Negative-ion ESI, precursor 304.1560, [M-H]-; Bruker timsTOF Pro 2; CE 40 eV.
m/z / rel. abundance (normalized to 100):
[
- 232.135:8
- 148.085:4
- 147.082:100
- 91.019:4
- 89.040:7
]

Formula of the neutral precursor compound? C17H23NO4
What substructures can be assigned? carboxylic acid, amide, benzene ring
Annotation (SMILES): CC(C)N(CCC(=O)O)C(=O)c1cccc2c1OC(C)(C)C2
